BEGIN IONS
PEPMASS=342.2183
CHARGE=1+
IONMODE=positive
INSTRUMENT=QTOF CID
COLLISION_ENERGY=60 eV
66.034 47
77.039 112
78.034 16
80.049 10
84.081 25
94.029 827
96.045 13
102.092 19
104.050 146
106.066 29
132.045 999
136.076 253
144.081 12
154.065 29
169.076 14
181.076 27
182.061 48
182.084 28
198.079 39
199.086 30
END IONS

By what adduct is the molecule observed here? [M+H]+. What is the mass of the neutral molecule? 341.2103. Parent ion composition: C20H28N3O2+. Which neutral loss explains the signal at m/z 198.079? C8H18NO. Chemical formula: C20H27N3O2. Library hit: N-{2-[(4-hydroxypiperidin-1-yl)methyl]phenyl}-1-(propan-2-yl)-1H-pyrrole-2-carboxamide. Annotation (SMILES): CC(C)n1cccc1C(=O)Nc1ccccc1CN1CCC(O)CC1.
